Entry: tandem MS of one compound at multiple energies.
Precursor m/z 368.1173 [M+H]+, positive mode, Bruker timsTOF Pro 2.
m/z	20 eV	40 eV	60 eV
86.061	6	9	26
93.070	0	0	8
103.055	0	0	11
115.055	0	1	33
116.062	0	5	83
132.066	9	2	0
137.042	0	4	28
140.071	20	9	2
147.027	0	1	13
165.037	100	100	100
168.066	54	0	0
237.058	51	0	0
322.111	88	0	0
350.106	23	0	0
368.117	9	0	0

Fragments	350.106 C17H20NO5S+; 322.111 C16H20NO4S+; 237.058 C12H13O3S+; 168.066 C8H10NO3+; 165.037 C9H9OS+; 147.027 C9H7S+; 140.071 C7H10NO2+; 137.042 C8H9S+
Formula	C17H21NO6S
Smiles	O=C(O)C1COCCN1C(=O)CCS(=O)(=O)c1ccc2c(c1)CCC2
